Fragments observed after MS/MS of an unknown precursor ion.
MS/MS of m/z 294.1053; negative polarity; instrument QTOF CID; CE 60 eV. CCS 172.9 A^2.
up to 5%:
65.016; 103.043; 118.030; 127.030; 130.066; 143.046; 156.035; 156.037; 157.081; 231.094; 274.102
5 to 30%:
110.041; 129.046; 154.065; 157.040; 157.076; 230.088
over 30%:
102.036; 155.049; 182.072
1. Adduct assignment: [M-H]-
2. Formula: C17H14FN3O
3. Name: N-(2-fluorophenyl)-3-(4-methylphenyl)-1H-pyrazole-5-carboxamide
4. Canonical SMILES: Cc1ccc(-c2cc(C(=O)Nc3ccccc3F)[nH]n2)cc1
